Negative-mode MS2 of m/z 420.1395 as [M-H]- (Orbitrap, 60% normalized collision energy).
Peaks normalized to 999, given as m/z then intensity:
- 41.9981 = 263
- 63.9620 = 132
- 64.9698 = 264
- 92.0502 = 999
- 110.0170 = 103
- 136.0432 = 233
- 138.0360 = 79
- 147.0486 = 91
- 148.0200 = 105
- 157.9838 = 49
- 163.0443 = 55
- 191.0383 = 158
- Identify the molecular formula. C20H24FN3O4S
- What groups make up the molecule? amide, sulfonamide, benzene ring, aryl fluoride
- Predicted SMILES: c1ccccc1NC(=O)C(C)NC(=O)c1ccc(F)c(S(=O)(=O)N(CC)CC)c1
